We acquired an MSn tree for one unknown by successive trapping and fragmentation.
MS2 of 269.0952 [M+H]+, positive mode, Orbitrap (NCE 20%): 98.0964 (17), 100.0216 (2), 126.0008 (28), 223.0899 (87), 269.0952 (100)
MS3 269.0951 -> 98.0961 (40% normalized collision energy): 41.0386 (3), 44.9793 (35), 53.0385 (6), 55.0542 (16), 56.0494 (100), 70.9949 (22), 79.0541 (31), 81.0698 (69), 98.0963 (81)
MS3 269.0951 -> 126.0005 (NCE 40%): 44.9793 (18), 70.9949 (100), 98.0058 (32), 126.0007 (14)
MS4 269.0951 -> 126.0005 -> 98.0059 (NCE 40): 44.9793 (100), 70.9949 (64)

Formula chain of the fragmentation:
C12H17N2O3S+ -(C6H5NO3S)-> C6H12N+
C12H17N2O3S+ -(C7H13NO2)-> C5H4NOS+ -(CO)-> C4H4NS+
1. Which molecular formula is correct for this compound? C12H16N2O3S
2. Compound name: 1-(4-methyl-1,3-thiazole-5-amido)cyclohexane-1-carboxylic acid
3. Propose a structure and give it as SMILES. Cc1ncsc1C(=O)NC1(C(=O)O)CCCCC1
